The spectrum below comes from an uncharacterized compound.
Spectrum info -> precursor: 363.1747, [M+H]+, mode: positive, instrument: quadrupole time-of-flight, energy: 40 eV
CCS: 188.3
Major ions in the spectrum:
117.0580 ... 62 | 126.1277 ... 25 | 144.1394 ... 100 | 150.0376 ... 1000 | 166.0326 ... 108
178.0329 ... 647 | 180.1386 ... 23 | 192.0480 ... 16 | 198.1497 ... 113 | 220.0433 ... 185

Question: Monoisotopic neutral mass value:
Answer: 362.1664
Question: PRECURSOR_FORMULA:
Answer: C19H27N2O3S+
Question: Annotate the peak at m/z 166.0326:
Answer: C8H8NOS+
Question: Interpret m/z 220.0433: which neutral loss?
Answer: C8H17NO
Question: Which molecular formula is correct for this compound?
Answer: C19H26N2O3S
Question: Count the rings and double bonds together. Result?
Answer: 8
Question: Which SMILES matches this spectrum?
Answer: CCC1(CO)CCN(C(=O)CCN2C(=O)CSc3ccccc32)CC1
